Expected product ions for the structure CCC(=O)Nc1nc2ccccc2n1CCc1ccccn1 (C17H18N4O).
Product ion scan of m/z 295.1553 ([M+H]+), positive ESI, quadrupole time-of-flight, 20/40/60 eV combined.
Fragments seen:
strong (above 30% of base peak): 106.066
medium (5-30%): 78.035, 134.072, 190.098
weak (below 5%): 295.156
Collision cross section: 167.2
